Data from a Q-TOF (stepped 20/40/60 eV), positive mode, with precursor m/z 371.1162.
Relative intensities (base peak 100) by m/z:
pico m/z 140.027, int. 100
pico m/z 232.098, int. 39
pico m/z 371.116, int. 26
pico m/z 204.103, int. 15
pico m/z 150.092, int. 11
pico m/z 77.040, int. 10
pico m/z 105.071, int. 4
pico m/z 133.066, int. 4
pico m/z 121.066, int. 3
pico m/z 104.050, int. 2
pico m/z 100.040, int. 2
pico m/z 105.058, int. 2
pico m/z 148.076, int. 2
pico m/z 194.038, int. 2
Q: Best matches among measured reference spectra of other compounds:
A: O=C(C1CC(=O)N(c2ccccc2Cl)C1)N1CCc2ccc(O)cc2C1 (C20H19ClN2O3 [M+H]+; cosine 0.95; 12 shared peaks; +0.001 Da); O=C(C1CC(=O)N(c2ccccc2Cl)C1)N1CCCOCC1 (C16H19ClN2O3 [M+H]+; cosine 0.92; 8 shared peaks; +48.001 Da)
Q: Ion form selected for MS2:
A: [M+H]+
Q: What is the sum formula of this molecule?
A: C20H19ClN2O3
Q: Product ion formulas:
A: 232.098 C13H14NO3+; 204.103 C12H14NO2+; 150.092 C9H12NO+; 140.027 C7H7ClN+; 133.066 C9H9O+; 105.071 C8H9+; 77.040 C6H5+
Q: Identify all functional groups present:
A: amide, lactam, phenol, benzene ring, aryl chloride
Q: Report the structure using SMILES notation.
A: c12c(O)cccc1CN(C(=O)C1CC(=O)N(c3ccccc3Cl)C1)CC2
